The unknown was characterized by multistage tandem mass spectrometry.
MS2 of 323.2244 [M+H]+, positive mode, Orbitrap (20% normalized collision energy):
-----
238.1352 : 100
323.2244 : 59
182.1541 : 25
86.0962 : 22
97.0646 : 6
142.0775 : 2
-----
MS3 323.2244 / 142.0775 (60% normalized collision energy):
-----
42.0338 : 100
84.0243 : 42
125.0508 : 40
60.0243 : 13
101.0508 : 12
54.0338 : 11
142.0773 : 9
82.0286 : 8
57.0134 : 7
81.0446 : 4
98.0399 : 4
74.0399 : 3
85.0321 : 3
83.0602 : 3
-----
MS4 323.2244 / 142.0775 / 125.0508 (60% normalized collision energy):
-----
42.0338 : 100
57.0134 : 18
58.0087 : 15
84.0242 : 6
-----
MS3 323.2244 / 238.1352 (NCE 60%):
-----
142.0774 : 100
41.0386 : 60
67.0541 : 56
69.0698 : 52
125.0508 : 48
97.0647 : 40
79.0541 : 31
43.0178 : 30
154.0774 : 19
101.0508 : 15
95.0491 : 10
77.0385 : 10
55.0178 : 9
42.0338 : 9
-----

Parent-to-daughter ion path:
C17H28FN4O+, minus C11H19NO gives C6H9FN3+, minus H3N gives C6H6FN2+
C17H28FN4O+, minus C5H11N gives C12H17FN3O+
{"formula": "C17H27FN4O", "smiles": "Cc1nc(C)c(F)c(NCC2(N3CCCCC3)CCOCC2)n1"}
